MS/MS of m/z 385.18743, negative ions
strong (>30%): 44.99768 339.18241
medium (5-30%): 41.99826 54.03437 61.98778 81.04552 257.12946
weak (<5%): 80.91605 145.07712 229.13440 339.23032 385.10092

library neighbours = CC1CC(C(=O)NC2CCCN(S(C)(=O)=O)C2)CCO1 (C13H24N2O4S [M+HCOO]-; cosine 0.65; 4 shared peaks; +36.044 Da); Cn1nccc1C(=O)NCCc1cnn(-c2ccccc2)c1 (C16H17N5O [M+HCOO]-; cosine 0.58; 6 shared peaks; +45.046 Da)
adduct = [M+HCOO]-
formula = C19H24N4O2
diagnostic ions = 41.99826 = cyanate
smiles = CC(C)CC(=O)N1CCc2cc(CNC(=O)c3ccnn3C)ccc21
name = 1-METHYL-N-{[1-(3-METHYLBUTANOYL)-2,3-DIHYDRO-1H-INDOL-5-YL]METHYL}-1H-PYRAZOLE-5-CARBOXAMIDE
instrument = Orbitrap ID-X, MSn scans merged into one pseudo-MS2
collision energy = NCE 15/20/40/60 merged
